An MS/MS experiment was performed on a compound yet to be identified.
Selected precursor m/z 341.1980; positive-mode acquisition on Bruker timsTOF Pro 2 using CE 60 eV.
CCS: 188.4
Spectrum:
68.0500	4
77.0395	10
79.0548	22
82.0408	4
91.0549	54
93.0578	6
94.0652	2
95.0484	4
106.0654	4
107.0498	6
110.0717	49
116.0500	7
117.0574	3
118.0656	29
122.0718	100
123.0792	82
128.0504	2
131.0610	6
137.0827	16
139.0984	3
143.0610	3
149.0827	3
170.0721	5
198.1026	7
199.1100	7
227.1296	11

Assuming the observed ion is [M+H]+, M is 341.1980 - 1.0073 = 340.1907 Da.
My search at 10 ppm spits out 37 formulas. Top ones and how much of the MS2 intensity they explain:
C12H24N10S +0.3 ppm, 89%
C19H24N4O2 +2.3 ppm, 94%
C12H21FN10O +6.9 ppm, 94%
C14H22F2N8 -8.3 ppm, 90%
Parsimony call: C19H24N4O2 (+2.3 ppm, RDBE 10) beats C12H21FN10O, which covers the fragments equally but needs more heteroatom kinds.
Fragment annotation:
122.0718 C6H8N3+, loss of C13H17NO2
118.0656 C8H8N+, loss of C11H17N3O2
110.0717 C5H8N3+, loss of C14H17NO2
91.0549 C7H7+, loss of C12H18N4O2; benzyl/tropylium
79.0548 C6H7+, loss of C13H18N4O2
Substructures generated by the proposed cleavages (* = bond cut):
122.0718 *Cc1nnc2n1CCC2
110.0717 *c1nnc2n1CCC2
91.0549 *C(*)c1ccccc1
79.0548 *c1ccccc1
Identified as O=C(NCc1nnc2n1CCC2)C(OC1CCCC1)c1ccccc1 (molecular formula C19H24N4O2).
